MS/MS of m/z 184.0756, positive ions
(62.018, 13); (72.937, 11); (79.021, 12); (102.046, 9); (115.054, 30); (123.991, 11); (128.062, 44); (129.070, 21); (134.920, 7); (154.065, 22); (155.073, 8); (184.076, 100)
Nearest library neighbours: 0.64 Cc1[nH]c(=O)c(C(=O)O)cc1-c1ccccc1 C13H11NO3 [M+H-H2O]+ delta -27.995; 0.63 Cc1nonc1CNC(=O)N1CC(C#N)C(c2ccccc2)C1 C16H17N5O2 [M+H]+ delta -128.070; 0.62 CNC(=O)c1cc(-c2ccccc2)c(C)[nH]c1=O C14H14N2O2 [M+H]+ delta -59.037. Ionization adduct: [M+H-H2O]+. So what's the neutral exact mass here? 201.0790. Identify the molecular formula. C12H11NO2. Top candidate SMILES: Cn1ccc(C(=O)O)c1-c1ccccc1. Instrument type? Orbitrap ID-X, MSn scans merged into one pseudo-MS2. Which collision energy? merged NCE 20/40/45/60.
